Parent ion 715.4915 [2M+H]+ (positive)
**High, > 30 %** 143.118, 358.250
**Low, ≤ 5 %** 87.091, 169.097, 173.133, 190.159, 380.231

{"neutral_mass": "357.2416", "formula": "C21H31N3O2", "precursor_ion": "C42H63N6O4+", "fragments": "358.250 C21H32N3O2+, 190.159 C13H20N+, 143.118 C7H15N2O+", "rdbe": "8", "smiles": "C1(CNC(=O)NC2CCN(C(=O)CC)C2)(c2ccc(C)c(C)c2)CCC1", "instrument": "Bruker timsTOF Pro 2", "collision_energy": "40 eV", "ccs": "268.9"}
